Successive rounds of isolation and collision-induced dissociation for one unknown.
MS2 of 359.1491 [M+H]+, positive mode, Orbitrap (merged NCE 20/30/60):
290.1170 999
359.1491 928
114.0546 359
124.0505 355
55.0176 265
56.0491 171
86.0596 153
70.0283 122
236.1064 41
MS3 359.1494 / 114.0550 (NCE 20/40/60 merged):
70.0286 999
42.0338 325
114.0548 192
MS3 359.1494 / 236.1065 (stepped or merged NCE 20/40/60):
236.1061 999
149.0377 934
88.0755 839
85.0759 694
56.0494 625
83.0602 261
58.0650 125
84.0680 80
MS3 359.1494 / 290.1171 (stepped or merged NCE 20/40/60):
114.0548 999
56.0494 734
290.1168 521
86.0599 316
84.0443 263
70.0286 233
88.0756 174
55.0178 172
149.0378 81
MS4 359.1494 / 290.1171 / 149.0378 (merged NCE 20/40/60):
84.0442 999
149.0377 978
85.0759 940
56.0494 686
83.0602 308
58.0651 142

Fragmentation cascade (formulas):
C13H23N6O4S+, minus C5H5N3O gives C8H18N3O3S+
C13H23N6O4S+, minus C2H3N3 gives C11H20N3O4S+, minus C7H11NO2 gives C4H9N2O2S+
1. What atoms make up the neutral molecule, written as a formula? C13H22N6O4S
2. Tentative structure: O=C(CCn1cncn1)N1CCN(S(=O)(=O)N2CCOCC2)CC1
